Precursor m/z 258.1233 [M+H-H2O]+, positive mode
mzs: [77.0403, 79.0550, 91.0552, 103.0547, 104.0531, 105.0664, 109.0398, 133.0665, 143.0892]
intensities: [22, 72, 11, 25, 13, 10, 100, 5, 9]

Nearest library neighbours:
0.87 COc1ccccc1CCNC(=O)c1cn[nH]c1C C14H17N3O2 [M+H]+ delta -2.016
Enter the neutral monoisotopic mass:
275.1270
Molecular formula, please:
C14H17N3O3
Annotate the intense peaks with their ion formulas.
133.0665 C9H9O+, 109.0398 C5H5N2O+, 103.0547 C8H7+, 91.0552 C7H7+, 79.0550 C6H7+, 77.0403 C6H5+
Functional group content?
amide, alcohol, benzene ring, pyrazole
Report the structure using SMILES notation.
Cn1cc(C(=O)NCC(O)COc2ccccc2)cn1
Putative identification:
N-(2-hydroxy-3-phenoxypropyl)-1-methyl-1H-pyrazole-4-carboxamide
Which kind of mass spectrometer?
Bruker timsTOF Pro 2
Energy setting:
40 eV
Collision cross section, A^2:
158.0
